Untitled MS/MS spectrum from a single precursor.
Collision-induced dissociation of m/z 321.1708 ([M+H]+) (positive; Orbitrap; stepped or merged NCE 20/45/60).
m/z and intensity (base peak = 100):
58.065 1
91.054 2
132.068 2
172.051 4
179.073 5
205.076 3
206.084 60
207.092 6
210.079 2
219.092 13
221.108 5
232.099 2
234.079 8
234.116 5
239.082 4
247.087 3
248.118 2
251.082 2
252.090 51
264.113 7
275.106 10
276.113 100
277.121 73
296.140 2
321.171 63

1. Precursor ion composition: C19H21N4O+
2. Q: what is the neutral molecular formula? C19H20N4O
3. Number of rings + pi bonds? 12
4. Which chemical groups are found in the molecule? lactam; tertiary amine; benzene ring; imidazole
5. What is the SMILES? c12cccc3nc(-c4ccc(CN(C)C)cc4)n(c13)CCNC2=O
